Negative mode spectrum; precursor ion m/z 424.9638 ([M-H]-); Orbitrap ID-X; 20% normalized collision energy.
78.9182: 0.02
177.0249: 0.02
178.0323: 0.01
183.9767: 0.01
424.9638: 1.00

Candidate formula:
C16H15BrN2O3S2
Canonical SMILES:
CCc1cc(-c2csc(S(=O)(=O)Nc3ccc(C)cc3Br)c2)on1
